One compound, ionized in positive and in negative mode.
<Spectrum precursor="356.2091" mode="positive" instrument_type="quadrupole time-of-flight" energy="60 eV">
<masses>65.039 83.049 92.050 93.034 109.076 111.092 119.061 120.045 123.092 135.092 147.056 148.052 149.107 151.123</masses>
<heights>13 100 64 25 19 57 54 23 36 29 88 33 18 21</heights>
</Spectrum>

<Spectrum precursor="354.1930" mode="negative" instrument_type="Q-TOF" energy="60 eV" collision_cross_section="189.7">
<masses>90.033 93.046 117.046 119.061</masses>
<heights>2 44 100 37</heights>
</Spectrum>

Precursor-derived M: 355.2018 from 356.2091 as [M+H]+; 355.2003 from 354.1930 as [M-H]-.
Predicted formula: C19H25N5O2
Fragmentation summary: from the [M+H]+ precursor, 147.056 C8H7N2O+; 119.061 C7H7N2+; 111.092 C6H11N2+; 92.050 C6H6N+; 83.049 C5H7O+
Give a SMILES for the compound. Cc1nn(C)c(C)c1C1OCCC1CNC(=O)c1cncnc1C1CC1
What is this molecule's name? 4-cyclopropyl-N-{[(2S,3R)-2-(1,3,5-trimethyl-1H-pyrazol-4-yl)oxolan-3-yl]methyl}pyrimidine-5-carboxamide
